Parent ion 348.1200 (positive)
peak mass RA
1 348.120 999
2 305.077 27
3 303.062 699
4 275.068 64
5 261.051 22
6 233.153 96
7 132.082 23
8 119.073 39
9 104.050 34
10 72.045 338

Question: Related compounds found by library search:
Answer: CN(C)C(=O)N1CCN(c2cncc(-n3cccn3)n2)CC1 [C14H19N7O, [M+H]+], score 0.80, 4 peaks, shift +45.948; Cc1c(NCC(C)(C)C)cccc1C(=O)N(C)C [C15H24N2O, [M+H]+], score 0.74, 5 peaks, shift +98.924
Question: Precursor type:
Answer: [M+H]+
Question: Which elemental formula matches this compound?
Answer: C14H19F2N3O3S
Question: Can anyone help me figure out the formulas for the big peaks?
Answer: 303.062 C12H13F2N2O3S+; 275.068 C11H13F2N2O2S+; 119.073 C8H9N+; 72.045 C3H6NO+
Question: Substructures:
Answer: sulfone; aniline nitrogen; urea; benzene ring; piperazine
Question: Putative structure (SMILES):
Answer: CN(C)C(=O)N1CCN(c2ccccc2S(=O)(=O)C(F)F)CC1
Question: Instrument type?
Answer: Bruker timsTOF Pro 2
Question: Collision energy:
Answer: stepped 20/40/60 eV
Question: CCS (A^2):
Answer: 171.3
